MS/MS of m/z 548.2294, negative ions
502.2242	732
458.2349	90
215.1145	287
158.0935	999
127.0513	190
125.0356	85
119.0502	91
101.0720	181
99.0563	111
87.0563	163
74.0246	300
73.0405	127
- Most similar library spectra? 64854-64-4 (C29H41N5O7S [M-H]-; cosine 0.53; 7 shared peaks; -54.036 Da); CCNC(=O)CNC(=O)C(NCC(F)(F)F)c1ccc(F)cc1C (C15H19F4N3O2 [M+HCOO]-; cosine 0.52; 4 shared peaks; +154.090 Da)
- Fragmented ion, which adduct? [M+Cl]-
- Formula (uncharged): C26H35N5O6
- Major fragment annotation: 158.0935 C6H12N3O2-; 127.0513 C5H7N2O2-; 101.0720 C4H9N2O-; 87.0563 C3H7N2O-; 73.0405 C2H5N2O-
- Structure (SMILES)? CC(NC(=O)C(N)Cc1ccc(O)cc1)C(=O)NCC(=O)N(C)C(Cc1ccccc1)C(=O)NCCO
- Identify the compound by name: DAMGO
- Which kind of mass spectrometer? Orbitrap ID-X
- Energy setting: 60% (normalized)
